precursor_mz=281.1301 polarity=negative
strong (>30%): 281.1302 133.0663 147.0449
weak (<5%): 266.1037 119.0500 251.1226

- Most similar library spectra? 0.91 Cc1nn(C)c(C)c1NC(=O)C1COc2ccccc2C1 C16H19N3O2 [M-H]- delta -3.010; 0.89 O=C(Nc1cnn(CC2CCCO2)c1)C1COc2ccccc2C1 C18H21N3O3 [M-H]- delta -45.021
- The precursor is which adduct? [M-H]-
- Monoisotopic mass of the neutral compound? 282.1368
- Elemental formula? C17H18N2O2
- Predicted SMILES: CC(NC(=O)C1COc2ccccc2C1)c1ccncc1
- MS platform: Bruker timsTOF Pro 2
- CE: 20 eV
- CCS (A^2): 170.2
